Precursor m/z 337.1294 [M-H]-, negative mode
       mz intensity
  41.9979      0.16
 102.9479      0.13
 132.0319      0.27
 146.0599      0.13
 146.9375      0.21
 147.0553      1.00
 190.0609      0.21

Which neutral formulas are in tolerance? C13H19ClN8O (-1.1 ppm), C15H22ClF3N2O (-1.8 ppm), C16H20F2N4S (-3.0 ppm), C18H18N4O3 (-3.6 ppm); 30 CHNOPSFCl formulas within 5 ppm. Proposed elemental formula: C18H18N4O3. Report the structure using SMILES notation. COc1ccn2ncc(C(=O)NC(Cc3ccccc3)C(N)=O)c2c1. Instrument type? Orbitrap ID-X. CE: NCE 30.
